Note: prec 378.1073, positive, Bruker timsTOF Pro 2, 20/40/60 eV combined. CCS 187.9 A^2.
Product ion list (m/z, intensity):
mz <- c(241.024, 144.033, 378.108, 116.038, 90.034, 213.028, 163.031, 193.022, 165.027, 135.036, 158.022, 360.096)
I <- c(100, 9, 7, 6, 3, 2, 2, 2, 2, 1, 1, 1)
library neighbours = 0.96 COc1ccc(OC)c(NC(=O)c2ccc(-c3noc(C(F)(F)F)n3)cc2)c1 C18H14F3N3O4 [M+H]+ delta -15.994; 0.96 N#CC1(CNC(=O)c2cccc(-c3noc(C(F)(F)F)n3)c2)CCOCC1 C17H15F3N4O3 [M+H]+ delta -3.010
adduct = [M+H]+
formula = C18H14F3N3O3
fragments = 241.024 C10H4F3N2O2+
smiles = COc1ccc(C)cc1NC(=O)c1ccc(-c2noc(C(F)(F)F)n2)cc1
name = N-(2-methoxy-5-methylphenyl)-4-[5-(trifluoromethyl)-1,2,4-oxadiazol-3-yl]benzamide
